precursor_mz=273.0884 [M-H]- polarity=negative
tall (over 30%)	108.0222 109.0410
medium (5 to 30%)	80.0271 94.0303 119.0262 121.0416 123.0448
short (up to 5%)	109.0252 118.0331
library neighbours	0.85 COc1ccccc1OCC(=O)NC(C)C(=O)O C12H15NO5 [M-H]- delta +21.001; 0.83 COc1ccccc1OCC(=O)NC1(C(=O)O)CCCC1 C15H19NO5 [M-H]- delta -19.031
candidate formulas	C14H14N2O4 (+1.2 ppm), C13H19ClO4 (-5.5 ppm), C8H16F2N2O6 (-7.2 ppm), C9H20FO6P (-9.0 ppm); 33 CHNOPSFCl formulas within 10 ppm
formula	C14H14N2O4
precursor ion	C14H13N2O4-
smiles	c1(O)ncccc1NC(=O)COc1cccc(OC)c1
instrument	Bruker timsTOF Pro 2
collision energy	60 eV
ccs	160.9
